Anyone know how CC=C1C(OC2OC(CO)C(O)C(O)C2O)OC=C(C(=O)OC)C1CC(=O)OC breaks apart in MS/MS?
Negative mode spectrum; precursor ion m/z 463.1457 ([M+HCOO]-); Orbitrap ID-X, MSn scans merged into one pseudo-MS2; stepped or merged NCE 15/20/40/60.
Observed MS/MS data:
41.0031,7 [C2HO-]; 44.9978,91 [CHO2-]; 68.9981,41 [C3HO2-]; 69.0345,44 [C4H5O-]; 92.9982,12 [C5HO2-]; 93.0345,7 [C6H5O-]; 101.0244,57 [C4H5O3-]; 121.0295,10 [C7H5O2-]; 125.0244,35 [C6H5O3-]; 153.0556,8 [C8H9O3-]; 185.0453,100 [C8H9O5-]; 223.0606,6 [C11H11O5-]; 255.0863,35 [C12H15O6-]; 271.0234,7; 463.1451,11
